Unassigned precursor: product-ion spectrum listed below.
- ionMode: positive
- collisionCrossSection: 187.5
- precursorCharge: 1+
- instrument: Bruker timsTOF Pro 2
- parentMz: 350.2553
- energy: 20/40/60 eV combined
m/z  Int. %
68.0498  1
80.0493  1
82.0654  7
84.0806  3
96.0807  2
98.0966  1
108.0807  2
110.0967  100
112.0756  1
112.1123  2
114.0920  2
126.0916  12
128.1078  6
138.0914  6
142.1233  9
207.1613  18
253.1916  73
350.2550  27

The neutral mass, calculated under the [M+H]+ assumption, is 350.2553 - 1.0073 = 349.2480 Da.
Within 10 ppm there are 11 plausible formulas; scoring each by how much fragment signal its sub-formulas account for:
C18H31N5O2 +0.7 ppm, 100%
C13H32ClN9 +3.2 ppm, 89%
C16H36N3O3P -4.0 ppm, 67%
C16H30F3N5 +7.7 ppm, 93%
Fragment-based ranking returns C18H31N5O2; error = +0.7 ppm, RDBE = 6.
Observed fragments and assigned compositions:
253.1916 C14H25N2O2+, loss of C4H7N3
207.1613 C11H19N4+, loss of C7H13NO2
142.1233 C8H16NO+, loss of C10H16N4O
138.0914 C8H12NO+, loss of C10H20N4O
128.1078 C7H14NO+, loss of C11H18N4O
126.0916 C7H12NO+, loss of C11H20N4O
110.0967 C7H12N+, loss of C11H20N4O2
82.0654 C5H8N+, loss of C13H24N4O2
Assign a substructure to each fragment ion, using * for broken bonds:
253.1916 *CC1CCCN1C(C)C(=O)N1CC(C)OC(C)C1
207.1613 *C(C)N1CCCC1Cn1nc(C)nc1C
142.1233 *CC1CCCN1C(C)C(*)=O
138.0914 *CC1CCCN1C(C)C(*)=O
On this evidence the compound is 2-{2-[(3,5-dimethyl-1H-1,2,4-triazol-1-yl)methyl]pyrrolidin-1-yl}-1-(2,6-dimethylmorpholin-4-yl)propan-1-one (C18H31N5O2), SMILES Cc1nc(C)n(CC2CCCN2C(C)C(=O)N2CC(C)OC(C)C2)n1.
